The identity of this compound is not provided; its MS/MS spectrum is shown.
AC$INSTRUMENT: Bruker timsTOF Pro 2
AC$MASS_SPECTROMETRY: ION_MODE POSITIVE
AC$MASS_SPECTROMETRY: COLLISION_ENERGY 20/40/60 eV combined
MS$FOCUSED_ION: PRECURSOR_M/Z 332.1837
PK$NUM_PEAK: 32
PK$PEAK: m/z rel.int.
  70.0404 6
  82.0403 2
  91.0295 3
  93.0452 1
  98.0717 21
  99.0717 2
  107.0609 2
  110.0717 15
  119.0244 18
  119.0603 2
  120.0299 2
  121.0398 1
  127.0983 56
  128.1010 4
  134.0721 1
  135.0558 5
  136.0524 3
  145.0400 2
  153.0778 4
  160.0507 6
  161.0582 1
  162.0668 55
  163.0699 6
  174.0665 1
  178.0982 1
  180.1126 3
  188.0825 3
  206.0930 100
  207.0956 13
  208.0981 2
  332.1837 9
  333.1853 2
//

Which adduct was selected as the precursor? [M+H]+. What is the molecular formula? C15H21N7O2. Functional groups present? aniline nitrogen, urea, pyridine, morpholine. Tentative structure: CCn1cnnc1CNC(=O)Nc1ccc(N2CCOCC2)nc1.
